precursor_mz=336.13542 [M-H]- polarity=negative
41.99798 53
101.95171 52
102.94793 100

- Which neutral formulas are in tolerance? C19H19N3O3 (+0.2 ppm), C11H20F5N3O3 (+0.6 ppm), C9H17F2N9O3 (+1.3 ppm); 25 CHNOPSFCl formulas within 5 ppm
- Formula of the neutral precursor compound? C19H19N3O3
- Formula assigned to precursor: C19H18N3O3-
- Are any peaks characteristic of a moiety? 41.99798 = cyanate
- Ring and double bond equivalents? 12
- Predicted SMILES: Cc1ccc(-c2nc(CCNC(=O)c3ccc(=O)n(C)c3)co2)cc1
- Instrument: Orbitrap ID-X
- Energy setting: NCE 60%
